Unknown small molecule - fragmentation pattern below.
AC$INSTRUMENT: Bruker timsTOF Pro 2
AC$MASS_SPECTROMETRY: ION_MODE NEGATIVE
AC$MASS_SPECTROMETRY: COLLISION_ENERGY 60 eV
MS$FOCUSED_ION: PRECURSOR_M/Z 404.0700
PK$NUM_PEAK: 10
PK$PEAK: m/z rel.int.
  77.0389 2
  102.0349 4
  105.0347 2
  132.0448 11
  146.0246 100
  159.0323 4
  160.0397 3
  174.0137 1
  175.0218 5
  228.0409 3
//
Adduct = [M-H]-
Formula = C21H15N3O4S
Smiles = O=C(CN1C(=O)c2ccccc2C1=O)Nc1nc(-c2ccc3c(c2)CCO3)cs1
